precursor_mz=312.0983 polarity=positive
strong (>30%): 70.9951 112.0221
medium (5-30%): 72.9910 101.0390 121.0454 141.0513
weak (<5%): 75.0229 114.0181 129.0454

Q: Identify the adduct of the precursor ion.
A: [M+H]+
Q: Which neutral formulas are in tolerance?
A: C14H15F2N3OS (+2.0 ppm), C10H14N7O3P (+4.7 ppm), C16H14ClN5 (-8.8 ppm); 51 CHNOPSFCl formulas within 10 ppm
Q: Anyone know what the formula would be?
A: C14H15F2N3OS
Q: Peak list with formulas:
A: 141.0513 C8H7F2+, 112.0221 C5H6NS+, 101.0390 C8H5+, 75.0229 C6H3+
Q: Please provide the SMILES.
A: Cc1nc(CNC(=O)NCCc2c(F)cccc2F)cs1
Q: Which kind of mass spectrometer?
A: Bruker timsTOF Pro 2
Q: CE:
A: 60 eV
Q: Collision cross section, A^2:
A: 166.7
